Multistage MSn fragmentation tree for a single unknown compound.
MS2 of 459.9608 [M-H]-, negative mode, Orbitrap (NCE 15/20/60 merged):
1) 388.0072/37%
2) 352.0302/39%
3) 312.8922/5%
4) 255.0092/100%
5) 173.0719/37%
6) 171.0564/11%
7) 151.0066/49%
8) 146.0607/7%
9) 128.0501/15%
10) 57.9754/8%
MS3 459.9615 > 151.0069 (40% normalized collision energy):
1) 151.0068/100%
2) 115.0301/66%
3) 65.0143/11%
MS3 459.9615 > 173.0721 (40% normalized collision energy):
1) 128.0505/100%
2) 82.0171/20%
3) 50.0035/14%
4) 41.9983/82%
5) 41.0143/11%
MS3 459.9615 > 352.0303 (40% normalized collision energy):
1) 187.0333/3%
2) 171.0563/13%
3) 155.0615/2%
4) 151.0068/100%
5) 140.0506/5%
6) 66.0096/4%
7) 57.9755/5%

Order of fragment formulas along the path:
C18H14Cl4N3OS- -(C8H5Cl4NS)-> C10H9N2O-
C18H14Cl4N3OS- -(Cl3H3)-> C18H11ClN3OS-
formula: C18H15Cl4N3OS
class: Phenylpropanoids and polyketides > Cinnamic acids and derivatives > Cinnamic acid amides
smiles: O=C(C=Cc1ccccc1)NC(NC(=S)Nc1ccc(Cl)cc1)C(Cl)(Cl)Cl
